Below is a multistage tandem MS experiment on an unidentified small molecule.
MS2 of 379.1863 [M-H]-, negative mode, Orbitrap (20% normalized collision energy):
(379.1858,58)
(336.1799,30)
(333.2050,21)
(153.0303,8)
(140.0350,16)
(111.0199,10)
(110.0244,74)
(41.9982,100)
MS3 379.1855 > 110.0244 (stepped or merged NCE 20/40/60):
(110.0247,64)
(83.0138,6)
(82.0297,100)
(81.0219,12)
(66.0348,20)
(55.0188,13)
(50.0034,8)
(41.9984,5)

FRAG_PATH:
C19H27N2O6- -(C14H23NO4)-> C5H4NO2-
Question: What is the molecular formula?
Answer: C19H28N2O6
Question: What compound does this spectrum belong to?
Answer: Simamycin
Question: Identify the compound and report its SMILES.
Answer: C(COCC1OC(n2ccc(=O)[nH]c2=O)C(O)C1O)=C(C)CCC=C(C)C
